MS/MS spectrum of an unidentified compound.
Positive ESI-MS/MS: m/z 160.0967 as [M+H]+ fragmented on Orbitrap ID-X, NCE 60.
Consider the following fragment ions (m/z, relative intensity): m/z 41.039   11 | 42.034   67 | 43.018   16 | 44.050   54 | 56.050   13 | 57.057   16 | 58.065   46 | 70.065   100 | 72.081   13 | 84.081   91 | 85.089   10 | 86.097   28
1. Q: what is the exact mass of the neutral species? 159.0895
2. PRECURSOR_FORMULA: C7H14NO3+
3. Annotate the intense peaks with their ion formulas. 86.097 C5H12N+; 84.081 C5H10N+; 70.065 C4H8N+; 58.065 C3H8N+; 57.057 C3H7N+; 44.050 C2H6N+; 43.018 C2H3O+; 42.034 C2H4N+
4. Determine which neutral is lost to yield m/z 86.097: C2H2O3
5. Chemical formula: C7H13NO3
6. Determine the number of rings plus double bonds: 2
7. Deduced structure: CC1CN(C)CC(C(=O)O)O1
